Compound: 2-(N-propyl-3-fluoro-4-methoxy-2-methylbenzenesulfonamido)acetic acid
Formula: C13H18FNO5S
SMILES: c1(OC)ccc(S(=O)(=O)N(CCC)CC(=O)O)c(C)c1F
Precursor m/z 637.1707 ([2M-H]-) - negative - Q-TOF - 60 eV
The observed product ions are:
m/z INTENSITY
119.0504 0.06
139.0568 0.65
203.0189 1.00
Ion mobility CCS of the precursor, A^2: 231.7
